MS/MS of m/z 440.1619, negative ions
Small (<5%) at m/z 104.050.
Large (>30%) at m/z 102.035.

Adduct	[M-H]-
Formula	C26H23N3O4
Name	3-[(3-benzyl-4-oxo-3,4-dihydrophthalazin-1-yl)formamido]-2-(4-methylphenyl)propanoic acid
Smiles	Cc1ccc(C(CNC(=O)c2nn(Cc3ccccc3)c(=O)c3ccccc23)C(=O)O)cc1
Instrument	Bruker timsTOF Pro 2
Collision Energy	60 eV
Ccs	208.4
